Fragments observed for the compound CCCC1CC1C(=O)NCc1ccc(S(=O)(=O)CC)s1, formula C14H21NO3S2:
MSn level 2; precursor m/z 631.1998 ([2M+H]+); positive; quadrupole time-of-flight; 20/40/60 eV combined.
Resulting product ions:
83.0865 2 C6H11+
111.0815 24 C7H11O+
113.0063 11
140.1080 3 C8H14NO+
189.0045 16 C7H9O2S2+
316.1048 100 C14H22NO3S2+
Ion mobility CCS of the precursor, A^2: 234.0
